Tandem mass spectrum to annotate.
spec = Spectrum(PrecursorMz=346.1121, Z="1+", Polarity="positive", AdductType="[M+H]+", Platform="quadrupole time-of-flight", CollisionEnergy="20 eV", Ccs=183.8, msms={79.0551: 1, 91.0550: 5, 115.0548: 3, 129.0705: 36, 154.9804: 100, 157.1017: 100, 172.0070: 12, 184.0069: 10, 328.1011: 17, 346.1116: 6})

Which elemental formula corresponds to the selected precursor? C18H20NO4S+
Can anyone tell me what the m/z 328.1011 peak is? C18H18NO3S+
What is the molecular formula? C18H19NO4S
Ring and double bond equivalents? 10
Putative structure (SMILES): O=C(NCC1(CO)CCC1c1ccccc1)c1csc(C(=O)O)c1
